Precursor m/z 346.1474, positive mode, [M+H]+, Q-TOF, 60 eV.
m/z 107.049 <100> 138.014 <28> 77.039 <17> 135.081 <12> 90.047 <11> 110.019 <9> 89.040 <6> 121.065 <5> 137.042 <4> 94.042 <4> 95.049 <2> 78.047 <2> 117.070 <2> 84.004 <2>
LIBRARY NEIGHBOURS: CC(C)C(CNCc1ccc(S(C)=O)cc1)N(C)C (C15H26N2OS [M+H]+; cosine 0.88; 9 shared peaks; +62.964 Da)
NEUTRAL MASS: 345.1399
FORMULA: C19H23NO3S
DIAGNOSTIC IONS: 77.039 = phenyl
SMILES: CN(Cc1ccc(S(C)=O)cc1)C(=O)C(C)(C)c1ccc(O)cc1
NAME: 2-(4-hydroxyphenyl)-N-[(4-methanesulfinylphenyl)methyl]-N,2-dimethylpropanamide
